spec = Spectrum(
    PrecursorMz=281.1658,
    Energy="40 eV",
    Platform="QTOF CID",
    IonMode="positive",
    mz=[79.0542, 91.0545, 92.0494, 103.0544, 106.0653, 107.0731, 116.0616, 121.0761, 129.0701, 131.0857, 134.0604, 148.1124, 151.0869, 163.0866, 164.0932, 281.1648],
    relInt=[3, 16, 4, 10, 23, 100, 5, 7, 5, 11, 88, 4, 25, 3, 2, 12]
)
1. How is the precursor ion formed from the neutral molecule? [M+H]+
2. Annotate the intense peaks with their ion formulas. 151.0869 C8H11N2O+; 134.0604 C8H8NO+; 131.0857 C10H11+; 121.0761 C7H9N2+; 107.0731 C7H9N+; 106.0653 C7H8N+; 103.0544 C8H7+; 91.0545 C7H7+
3. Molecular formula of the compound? C18H20N2O
4. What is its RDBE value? 10
5. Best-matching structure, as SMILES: Cc1ccc(CC(=O)NCC2(c3ccccc3)CC2)cn1
